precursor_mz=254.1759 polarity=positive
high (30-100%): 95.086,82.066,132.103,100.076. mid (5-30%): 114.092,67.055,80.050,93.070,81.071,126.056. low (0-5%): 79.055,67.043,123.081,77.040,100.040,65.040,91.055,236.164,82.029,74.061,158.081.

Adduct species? [M+H]+. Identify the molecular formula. C14H23NO3. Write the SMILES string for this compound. COC1CC(CO)N(C(=O)CC2=CCCCC2)C1. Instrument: Bruker timsTOF Pro 2. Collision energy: 40 eV.
